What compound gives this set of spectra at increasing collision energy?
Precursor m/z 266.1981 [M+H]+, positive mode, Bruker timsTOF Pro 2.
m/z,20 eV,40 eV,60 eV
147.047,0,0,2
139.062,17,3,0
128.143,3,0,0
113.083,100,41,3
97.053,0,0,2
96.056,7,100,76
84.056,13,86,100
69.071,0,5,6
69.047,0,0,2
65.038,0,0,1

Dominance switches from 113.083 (C4H9N4+) to 84.056 (C3H6N3+) across the collision energy range.
FRAGMENTS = 139.062 C5H7N4O+, 113.083 C4H9N4+, 96.056 C4H6N3+, 84.056 C3H6N3+
FORMULA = C13H23N5O
SMILES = CC1CC(C)CC(NC(=O)NCc2ncnn2C)C1
NAME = 1-(3,5-dimethylcyclohexyl)-3-[(1-methyl-1H-1,2,4-triazol-5-yl)methyl]urea
